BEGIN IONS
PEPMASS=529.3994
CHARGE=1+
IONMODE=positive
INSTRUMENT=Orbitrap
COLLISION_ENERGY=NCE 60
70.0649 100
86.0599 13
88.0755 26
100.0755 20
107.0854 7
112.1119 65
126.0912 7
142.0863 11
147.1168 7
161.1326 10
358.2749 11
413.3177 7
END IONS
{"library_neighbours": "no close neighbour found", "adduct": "[M]+", "formula": "C32H53N2O4+", "fragments": "112.1119 C7H14N+; 100.0755 C5H10NO+; 88.0755 C4H10NO+; 86.0599 C4H8NO+; 70.0649 C4H8N+", "class": "Steroids and steroid derivatives / Steroid esters", "smiles": "C1C2C3CCC4CC(O)C(N5CCOCC5)CC4(C)C3CCC2(C)C(OC(C)=O)C1[N+]1(CC=C)CCCC1", "name": "Rocuronium"}
